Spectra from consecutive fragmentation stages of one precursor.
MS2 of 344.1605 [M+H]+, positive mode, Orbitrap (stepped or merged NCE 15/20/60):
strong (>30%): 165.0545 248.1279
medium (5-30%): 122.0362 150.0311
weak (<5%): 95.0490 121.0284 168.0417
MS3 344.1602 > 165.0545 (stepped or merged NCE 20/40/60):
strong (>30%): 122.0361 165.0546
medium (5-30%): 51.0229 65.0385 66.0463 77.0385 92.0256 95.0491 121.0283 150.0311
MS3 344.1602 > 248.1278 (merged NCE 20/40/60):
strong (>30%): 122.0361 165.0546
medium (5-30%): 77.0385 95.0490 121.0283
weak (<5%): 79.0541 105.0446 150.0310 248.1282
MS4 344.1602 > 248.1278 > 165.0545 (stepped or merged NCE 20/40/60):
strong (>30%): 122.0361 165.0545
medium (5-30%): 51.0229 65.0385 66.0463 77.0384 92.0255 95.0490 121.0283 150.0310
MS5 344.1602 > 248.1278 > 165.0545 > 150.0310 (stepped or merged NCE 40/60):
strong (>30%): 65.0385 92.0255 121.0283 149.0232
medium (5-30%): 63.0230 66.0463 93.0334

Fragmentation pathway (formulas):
C18H22N3O4+ -(C9H13N3O)-> C9H9O3+
C18H22N3O4+ -(C4H4N2O)-> C14H18NO3+ -(C5H9N)-> C9H9O3+ -(CH3)-> C8H6O3+
1. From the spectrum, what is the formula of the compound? C18H21N3O4
2. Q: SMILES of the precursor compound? c1(C(=O)N2CCCC(Oc3cccnn3)C2)cccc(OC)c1OC
